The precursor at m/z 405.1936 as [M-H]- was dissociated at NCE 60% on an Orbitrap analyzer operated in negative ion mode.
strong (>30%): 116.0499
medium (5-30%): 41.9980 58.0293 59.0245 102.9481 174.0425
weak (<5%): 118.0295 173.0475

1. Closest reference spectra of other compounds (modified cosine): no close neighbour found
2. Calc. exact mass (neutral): 406.2005
3. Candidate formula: C23H26N4O3
4. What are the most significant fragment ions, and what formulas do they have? 116.0499 C8H6N-; 59.0245 CH3N2O-; 41.9980 CNO-
5. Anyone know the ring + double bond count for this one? 13
6. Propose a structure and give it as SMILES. CCOc1ccc(N2CC(NC(=O)NCCn3ccc4ccccc43)CC2=O)cc1
